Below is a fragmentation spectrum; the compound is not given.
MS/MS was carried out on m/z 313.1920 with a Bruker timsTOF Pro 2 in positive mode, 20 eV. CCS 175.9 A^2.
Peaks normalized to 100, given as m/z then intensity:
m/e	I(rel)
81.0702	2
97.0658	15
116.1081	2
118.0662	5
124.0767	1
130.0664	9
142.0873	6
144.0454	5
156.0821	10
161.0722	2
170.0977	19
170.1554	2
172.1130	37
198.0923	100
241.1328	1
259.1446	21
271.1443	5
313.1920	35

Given [M+H]+, one obtains M = 313.1920 - 1.0073 = 312.1847 Da.
The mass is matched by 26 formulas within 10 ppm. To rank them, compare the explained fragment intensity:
C19H24N2O2 +3.0 ppm, 99%
C10H26FN6O2P +2.7 ppm, 84%
C12H21FN8O +8.0 ppm, 84%
The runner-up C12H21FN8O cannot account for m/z 142.0873, which C19H24N2O2 explains as C7H12NO2+.
The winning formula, C19H24N2O2, shows a +3.0 ppm deviation and RDBE 9.
Formulas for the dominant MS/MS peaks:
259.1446 C15H19N2O2+, loss of C4H6
198.0923 C13H12NO+, loss of C6H13NO
172.1130 C12H14N+, loss of C7H11NO2
170.0977 C12H12N+, loss of C7H13NO2
156.0821 C11H10N+, loss of C8H15NO2
144.0454 C9H6NO+, loss of C10H19NO
142.0873 C7H12NO2+, loss of C12H13N
130.0664 C9H8N+, loss of C10H17NO2
97.0658 C6H9O+, loss of C13H16N2O
The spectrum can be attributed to 1-(cyclopropylmethyl)-N-[2-(oxolan-2-yl)ethyl]-1H-indole-2-carboxamide, C19H24N2O2, O=C(NCCC1CCCO1)c1cc2ccccc2n1CC1CC1.
